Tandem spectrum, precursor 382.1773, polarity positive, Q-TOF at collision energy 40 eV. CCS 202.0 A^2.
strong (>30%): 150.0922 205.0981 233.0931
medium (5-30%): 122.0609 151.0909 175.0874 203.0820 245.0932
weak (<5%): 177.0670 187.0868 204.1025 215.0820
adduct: [M+H]+
neutral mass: 381.1689
precursor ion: C21H24N3O4+
fragments: 233.0931 C12H13N2O3+, 205.0981 C11H13N2O2+, 150.0922 C9H12NO+
formula: C21H23N3O4
rdbe: 12
groups: amide, lactam, benzene ring, pyridine
smiles: CCOc1ccc(N2CC(C(=O)Nc3cnc4c(c3)COCC4)CC2=O)cc1
